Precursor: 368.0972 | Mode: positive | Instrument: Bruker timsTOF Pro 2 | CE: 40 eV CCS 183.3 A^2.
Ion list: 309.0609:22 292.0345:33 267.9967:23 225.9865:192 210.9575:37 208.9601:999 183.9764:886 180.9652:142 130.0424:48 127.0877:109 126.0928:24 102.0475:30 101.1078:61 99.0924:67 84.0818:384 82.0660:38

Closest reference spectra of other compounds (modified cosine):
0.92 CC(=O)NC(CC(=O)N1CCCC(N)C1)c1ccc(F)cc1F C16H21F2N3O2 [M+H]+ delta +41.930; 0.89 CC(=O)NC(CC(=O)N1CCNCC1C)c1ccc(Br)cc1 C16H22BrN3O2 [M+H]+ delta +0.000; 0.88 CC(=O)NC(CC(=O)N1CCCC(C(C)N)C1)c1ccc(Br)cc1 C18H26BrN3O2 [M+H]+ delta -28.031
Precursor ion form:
[M+H]+
What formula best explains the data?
C16H22BrN3O2
Label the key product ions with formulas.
225.9865 C9H9BrNO+, 208.9601 C9H6BrO+, 183.9764 C7H7BrN+, 180.9652 C8H6Br+, 127.0877 C6H11N2O+, 101.1078 C5H13N2+, 99.0924 C5H11N2+, 84.0818 C5H10N+
Can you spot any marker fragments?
84.0818 = tetrahydropyridinium (piperidine type)
Can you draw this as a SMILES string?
CC(=O)NC(CC(=O)N1CCCC(N)C1)c1ccc(Br)cc1
